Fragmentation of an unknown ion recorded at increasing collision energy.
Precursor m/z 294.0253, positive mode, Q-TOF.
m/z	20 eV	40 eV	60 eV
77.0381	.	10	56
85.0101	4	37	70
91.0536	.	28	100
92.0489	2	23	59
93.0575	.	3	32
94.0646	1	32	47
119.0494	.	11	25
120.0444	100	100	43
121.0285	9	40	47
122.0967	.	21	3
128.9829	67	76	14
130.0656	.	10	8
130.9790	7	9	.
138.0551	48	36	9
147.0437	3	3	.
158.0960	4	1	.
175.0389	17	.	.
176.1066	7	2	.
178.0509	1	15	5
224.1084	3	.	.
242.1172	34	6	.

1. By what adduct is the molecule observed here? [M+H]+
2. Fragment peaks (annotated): 178.0509 C9H8NO3+, 138.0551 C7H8NO2+, 128.9829 C5H5S2+, 121.0285 C7H5O2+, 120.0444 C7H6NO+, 119.0494 C8H7O+, 94.0646 C6H8N+, 93.0575 C6H7N+
3. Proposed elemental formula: C13H11NO3S2
4. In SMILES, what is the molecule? O=C(O)c1ccc(NC(=O)CSc2cccs2)cc1
